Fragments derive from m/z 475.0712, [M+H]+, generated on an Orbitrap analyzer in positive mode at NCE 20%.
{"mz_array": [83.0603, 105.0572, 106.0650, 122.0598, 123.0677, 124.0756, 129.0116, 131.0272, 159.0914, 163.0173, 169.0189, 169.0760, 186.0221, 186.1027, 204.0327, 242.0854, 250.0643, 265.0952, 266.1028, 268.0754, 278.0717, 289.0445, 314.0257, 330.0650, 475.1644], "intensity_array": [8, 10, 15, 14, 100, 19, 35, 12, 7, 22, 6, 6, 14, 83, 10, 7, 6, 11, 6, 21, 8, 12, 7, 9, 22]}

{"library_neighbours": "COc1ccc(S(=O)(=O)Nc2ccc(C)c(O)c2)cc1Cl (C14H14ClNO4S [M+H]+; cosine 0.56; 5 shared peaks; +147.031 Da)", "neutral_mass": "474.0643", "formula": "C18H17F3N4O4S2", "smiles": "Cc1ccc(NS(=O)(=O)c2ccn(C)n2)cc1S(=O)(=O)Nc1cccc(C(F)(F)F)c1"}
